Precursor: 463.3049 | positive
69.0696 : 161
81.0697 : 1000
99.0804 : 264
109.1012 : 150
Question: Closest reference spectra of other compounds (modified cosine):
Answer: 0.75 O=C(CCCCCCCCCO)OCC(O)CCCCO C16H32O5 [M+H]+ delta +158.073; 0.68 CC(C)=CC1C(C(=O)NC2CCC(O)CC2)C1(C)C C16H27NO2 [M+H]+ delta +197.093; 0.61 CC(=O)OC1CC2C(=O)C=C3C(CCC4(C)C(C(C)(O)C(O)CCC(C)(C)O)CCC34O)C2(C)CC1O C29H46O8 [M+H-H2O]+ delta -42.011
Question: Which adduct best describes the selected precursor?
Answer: [M+H-H2O]+
Question: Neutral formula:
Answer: C27H44O7
Question: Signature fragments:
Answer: 69.0696 = prenyl cation
Question: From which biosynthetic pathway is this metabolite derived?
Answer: Terpenoids / Steroids
Question: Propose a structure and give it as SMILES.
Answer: CC(C)(O)CCC(O)C(C)(O)C1CCC2(O)C3=CC(=O)C4CC(O)C(O)CC4(C)C3CCC12C
Question: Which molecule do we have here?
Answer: 20-HYDROXYECDYSONE
Question: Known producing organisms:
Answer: Rhaponticum carthamoides, Ajuga reptans, Rhaponticum integrifolium, Spinacia oleracea and 95 more
Question: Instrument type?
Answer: Orbitrap ID-X
Question: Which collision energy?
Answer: NCE 60%
